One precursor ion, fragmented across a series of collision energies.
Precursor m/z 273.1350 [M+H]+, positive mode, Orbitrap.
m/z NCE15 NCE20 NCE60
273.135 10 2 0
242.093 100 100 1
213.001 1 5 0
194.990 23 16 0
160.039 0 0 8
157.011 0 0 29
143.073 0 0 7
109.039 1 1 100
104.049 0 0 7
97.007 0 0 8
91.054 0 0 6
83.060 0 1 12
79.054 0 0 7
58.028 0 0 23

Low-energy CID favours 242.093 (C13H12N3O2+), whereas high-energy CID favours 109.039 (C5H5N2O+).
FORMULA	C14H16N4O2
SMILES	CNC(=O)c1ccc(C)c(NC(=O)c2ccnn2C)c1
